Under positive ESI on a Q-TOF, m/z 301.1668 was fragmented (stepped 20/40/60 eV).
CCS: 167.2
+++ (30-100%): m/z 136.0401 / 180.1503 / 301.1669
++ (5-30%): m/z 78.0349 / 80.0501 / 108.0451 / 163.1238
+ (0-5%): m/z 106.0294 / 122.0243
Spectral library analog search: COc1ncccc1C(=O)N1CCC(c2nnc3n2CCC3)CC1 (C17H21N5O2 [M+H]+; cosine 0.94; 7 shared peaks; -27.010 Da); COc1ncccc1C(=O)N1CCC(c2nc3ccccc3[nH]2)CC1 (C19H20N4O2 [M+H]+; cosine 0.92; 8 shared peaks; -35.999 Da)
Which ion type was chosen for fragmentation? [M+H]+
What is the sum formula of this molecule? C16H20N4O2
Note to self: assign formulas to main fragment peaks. 163.1238 C10H15N2+, 136.0401 C7H6NO2+, 108.0451 C6H6NO+, 80.0501 C5H6N+, 78.0349 C5H4N+
What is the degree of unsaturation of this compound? 9
Annotation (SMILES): COc1ncccc1C(=O)N1CCC(Cc2ncc[nH]2)CC1
